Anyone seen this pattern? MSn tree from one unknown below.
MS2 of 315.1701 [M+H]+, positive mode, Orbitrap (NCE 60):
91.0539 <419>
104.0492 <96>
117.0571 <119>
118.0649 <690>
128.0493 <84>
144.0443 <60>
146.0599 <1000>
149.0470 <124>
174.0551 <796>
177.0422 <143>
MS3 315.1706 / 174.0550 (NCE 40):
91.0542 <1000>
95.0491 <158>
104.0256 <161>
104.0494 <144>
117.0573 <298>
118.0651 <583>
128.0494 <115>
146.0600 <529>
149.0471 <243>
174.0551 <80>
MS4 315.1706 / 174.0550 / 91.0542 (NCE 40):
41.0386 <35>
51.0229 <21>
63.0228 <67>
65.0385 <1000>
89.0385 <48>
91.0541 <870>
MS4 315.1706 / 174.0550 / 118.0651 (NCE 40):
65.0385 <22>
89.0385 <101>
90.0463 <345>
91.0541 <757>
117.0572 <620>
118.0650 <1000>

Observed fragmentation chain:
C18H23N2O3+, minus C8H15NO gives C10H8NO2+, minus C3HNO2 gives C7H7+
C18H23N2O3+, minus C8H15NO gives C10H8NO2+, minus C2O2 gives C8H8N+
Question: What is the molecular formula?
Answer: C18H22N2O3
Question: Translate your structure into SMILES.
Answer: COc1c(C(=O)N2CCOCC2CC2CC2)[nH]c2ccccc12
